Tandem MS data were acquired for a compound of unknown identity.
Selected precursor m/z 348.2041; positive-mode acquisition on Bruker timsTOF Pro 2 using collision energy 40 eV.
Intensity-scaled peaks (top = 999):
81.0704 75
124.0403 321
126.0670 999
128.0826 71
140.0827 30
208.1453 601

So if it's [M+H]+, the molecule itself is 348.2041 - 1.0073 = 347.1968 Da.
How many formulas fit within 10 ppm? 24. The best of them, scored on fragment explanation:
C14H26FN5O4 -0.2 ppm, 100%
C15H30N3O4P -1.6 ppm, 100%
C17H25N5O3 +3.1 ppm, 100%
C12H26ClN9O +5.6 ppm, 100%
C11H26N9O2P +6.1 ppm, 100%
Equal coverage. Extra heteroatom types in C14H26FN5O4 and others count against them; C17H25N5O3 stands (+3.1 ppm, RDBE 8).
Key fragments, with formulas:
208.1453 C11H18N3O+, loss of C6H8N2O2
128.0826 C5H10N3O+, loss of C12H16N2O2
126.0670 C5H8N3O+, loss of C12H18N2O2
124.0403 C6H6NO2+, loss of C11H20N4O
81.0704 C6H9+, loss of C11H17N5O3
Cleavage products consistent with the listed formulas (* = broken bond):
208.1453 *C1CCCCC1Cc1nn(C)c(=O)n1C
128.0826 *Cc1nn(C)c(=O)n1C
126.0670 *Cc1nn(C)c(=O)n1C
124.0403 *C(=O)c1nc(C)oc1C
The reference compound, Cc1nc(C(=O)NC2CCCCC2Cc2nn(C)c(=O)n2C)c(C)o1, has the formula C17H25N5O3.
